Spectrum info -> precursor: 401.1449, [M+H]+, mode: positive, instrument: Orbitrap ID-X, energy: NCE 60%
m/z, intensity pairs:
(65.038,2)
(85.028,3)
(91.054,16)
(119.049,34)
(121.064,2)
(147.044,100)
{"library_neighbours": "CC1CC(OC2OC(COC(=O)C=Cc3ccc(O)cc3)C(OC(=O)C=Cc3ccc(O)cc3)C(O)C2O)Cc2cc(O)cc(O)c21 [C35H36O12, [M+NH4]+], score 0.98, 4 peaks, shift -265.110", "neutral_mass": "400.1369", "formula": "C18H24O10", "class": "Lipids and lipid-like molecules / Glycerolipids", "smiles": "OC(COC(=O)C=Cc1ccc(O)cc1)COC1OC(CO)C(O)C(O)C1O", "name": "Regaloside A"}
